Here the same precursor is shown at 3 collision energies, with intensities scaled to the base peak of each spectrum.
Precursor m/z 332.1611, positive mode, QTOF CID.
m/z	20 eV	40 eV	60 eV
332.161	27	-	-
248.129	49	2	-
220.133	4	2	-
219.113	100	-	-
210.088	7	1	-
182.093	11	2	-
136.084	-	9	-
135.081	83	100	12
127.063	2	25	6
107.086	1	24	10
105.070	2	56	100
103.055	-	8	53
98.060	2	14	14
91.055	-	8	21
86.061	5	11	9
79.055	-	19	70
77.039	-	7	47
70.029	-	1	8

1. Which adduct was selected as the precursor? [M+H]+
2. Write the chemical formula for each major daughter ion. 248.129 C14H18NO3+; 182.093 C8H12N3O2+; 135.081 C9H11O+; 127.063 C6H9NO2+; 107.086 C8H11+; 105.070 C8H9+; 103.055 C8H7+; 98.060 C5H8NO+
3. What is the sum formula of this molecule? C17H21N3O4
4. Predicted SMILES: CCc1ccc(OCC(=O)N2CCOCC2c2nnc(C)o2)cc1
